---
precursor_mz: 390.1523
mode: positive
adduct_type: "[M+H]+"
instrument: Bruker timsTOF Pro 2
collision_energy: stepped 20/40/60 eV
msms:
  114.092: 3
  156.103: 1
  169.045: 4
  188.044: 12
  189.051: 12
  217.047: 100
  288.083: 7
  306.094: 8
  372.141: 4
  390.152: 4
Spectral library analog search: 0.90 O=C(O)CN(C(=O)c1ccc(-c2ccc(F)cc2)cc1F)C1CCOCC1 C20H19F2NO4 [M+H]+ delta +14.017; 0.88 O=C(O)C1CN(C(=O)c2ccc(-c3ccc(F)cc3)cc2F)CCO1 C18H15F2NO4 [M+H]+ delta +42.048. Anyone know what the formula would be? C21H21F2NO4. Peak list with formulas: 217.047 C13H7F2O+, 189.051 C12H7F2+, 188.044 C12H6F2+. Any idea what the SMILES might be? O=C(O)CCN(C(=O)c1ccc(-c2ccc(F)cc2)cc1F)C1CCOCC1. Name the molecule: 3-(1-{3,4'-difluoro-[1,1'-biphenyl]-4-yl}-N-(oxan-4-yl)formamido)propanoic acid.
